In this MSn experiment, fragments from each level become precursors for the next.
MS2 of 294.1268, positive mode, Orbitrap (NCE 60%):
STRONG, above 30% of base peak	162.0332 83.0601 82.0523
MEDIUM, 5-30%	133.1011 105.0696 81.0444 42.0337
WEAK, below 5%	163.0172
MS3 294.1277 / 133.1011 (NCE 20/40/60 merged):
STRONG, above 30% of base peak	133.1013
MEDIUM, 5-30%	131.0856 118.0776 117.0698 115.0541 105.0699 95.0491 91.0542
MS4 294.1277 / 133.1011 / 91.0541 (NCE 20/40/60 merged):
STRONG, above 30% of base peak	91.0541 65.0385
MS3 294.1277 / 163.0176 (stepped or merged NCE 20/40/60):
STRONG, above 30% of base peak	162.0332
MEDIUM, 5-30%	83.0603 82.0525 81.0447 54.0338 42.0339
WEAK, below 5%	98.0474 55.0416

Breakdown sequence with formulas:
C14H20N3O2S+, minus C4H7N3O2S gives C10H13+, minus C3H6 gives C7H7+
1. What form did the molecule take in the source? [M+H]+
2. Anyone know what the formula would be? C14H19N3O2S
3. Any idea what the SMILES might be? Cc1cc(C)cc(C(C)NS(=O)(=O)c2cn(C)cn2)c1
